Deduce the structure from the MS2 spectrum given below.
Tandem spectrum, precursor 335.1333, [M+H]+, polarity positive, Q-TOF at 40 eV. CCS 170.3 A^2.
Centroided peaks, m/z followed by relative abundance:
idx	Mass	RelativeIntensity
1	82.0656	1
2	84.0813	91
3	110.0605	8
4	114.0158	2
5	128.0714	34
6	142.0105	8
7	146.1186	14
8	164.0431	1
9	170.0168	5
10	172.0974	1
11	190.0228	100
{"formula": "C13H17F3N4O3", "groups": "alcohol, urea, piperidine, trifluoromethyl", "smiles": "O=C(Nc1ccc(C(F)(F)F)nn1)N1CCCC(OCCO)C1"}
